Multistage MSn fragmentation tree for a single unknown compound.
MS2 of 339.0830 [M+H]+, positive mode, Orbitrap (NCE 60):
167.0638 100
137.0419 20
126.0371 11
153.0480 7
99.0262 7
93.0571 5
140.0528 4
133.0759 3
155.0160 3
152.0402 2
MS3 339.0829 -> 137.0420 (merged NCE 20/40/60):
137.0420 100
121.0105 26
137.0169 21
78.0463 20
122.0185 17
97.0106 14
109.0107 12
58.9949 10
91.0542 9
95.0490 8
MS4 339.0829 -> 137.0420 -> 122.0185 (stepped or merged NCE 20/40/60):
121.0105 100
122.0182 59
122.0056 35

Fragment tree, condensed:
C15H19N2O3S2+ -(C7H10N2O3S)-> C8H9S+ -(CH3)-> C7H6S+
Formula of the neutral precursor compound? C15H18N2O3S2. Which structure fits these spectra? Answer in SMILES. CCc1ccc(C(C)=NNS(=O)(=O)c2ccc(OC)cc2)s1.
